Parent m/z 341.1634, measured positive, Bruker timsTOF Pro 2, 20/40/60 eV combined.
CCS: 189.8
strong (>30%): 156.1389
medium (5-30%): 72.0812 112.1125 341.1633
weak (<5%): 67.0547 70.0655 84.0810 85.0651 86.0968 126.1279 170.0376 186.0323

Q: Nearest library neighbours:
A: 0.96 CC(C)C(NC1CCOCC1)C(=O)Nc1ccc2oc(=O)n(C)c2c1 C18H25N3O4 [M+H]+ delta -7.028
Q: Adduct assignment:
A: [M+H]+
Q: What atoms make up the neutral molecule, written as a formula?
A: C17H25ClN2O3
Q: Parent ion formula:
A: C17H26ClN2O3+
Q: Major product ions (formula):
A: 156.1389 C9H18NO+; 112.1125 C7H14N+; 72.0812 C4H10N+
Q: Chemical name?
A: N-(3-chloro-4-methoxyphenyl)-3-methyl-2-[(oxan-4-yl)amino]butanamide
Q: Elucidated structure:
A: COc1ccc(NC(=O)C(NC2CCOCC2)C(C)C)cc1Cl
